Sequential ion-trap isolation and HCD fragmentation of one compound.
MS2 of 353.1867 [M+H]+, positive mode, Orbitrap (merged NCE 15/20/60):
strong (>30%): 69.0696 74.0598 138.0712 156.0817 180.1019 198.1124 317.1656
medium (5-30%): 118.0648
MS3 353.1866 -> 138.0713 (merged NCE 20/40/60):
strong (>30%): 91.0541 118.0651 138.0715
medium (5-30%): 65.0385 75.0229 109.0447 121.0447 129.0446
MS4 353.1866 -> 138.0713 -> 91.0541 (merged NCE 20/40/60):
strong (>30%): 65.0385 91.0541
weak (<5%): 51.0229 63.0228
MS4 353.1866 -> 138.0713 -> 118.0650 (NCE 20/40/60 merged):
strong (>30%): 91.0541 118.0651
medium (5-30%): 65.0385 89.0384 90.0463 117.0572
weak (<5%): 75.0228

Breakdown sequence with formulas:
C18H26FN2O4+ -(C10H17NO4)-> C8H9FN+ -(CH2FN)-> C7H7+
C18H26FN2O4+ -(C10H17NO4)-> C8H9FN+ -(FH)-> C8H8N+
What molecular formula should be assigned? C18H25FN2O4
Candidate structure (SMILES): CC(O)C(NC(=O)C1CCCC1)C(=O)NCC(O)c1ccccc1F
